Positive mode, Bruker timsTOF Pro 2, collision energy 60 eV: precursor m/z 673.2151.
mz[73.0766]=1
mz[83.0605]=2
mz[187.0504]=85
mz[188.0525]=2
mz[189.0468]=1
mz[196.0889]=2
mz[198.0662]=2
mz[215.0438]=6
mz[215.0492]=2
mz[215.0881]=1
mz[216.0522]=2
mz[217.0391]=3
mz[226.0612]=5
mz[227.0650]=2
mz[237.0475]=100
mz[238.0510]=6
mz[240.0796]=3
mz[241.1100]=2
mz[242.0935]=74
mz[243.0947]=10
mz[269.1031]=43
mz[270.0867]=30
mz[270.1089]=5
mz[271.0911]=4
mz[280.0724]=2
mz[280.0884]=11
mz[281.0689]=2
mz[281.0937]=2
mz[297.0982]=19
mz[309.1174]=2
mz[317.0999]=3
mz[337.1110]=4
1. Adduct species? [2M+H]+
2. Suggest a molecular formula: C15H14F2N4O3
3. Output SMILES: O=C1CN(C(=O)c2c[nH]nc2-c2cccc(OC(F)F)c2)CCN1
4. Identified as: 4-{3-[3-(difluoromethoxy)phenyl]-1H-pyrazole-4-carbonyl}piperazin-2-one
